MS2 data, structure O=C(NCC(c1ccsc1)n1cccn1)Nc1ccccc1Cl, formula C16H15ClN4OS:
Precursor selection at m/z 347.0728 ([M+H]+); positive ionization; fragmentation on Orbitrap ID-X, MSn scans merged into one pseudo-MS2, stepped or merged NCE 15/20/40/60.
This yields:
strong (>30%): 279.0354 220.0539 152.0163 126.0370 99.0261
medium (5-30%): 347.0727 134.0058 97.0105 93.0572 90.0338 82.0650 80.0493 69.0445 67.0415 65.0385 63.0229
weak (<5%): 194.0745 128.0260 109.0105 55.0542
